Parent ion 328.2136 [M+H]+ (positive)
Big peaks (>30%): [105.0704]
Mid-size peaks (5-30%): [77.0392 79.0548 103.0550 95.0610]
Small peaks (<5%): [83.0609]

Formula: C18H25N5O
Fragments: 105.0704 C8H9+, 103.0550 C8H7+, 95.0610 C5H7N2+, 79.0548 C6H7+, 77.0392 C6H5+
Diagnostic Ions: 77.0392 = phenyl
Groups: tertiary amine; urea; benzene ring; piperazine; pyrazole
Name: N-[(3-methyl-1H-pyrazol-4-yl)methyl]-4-[(2-methylphenyl)methyl]piperazine-1-carboxamide
Smiles: Cc1ccccc1CN1CCN(C(=O)NCc2c[nH]nc2C)CC1
Instrument: Bruker timsTOF Pro 2
Collision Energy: 60 eV
Ccs: 177.9
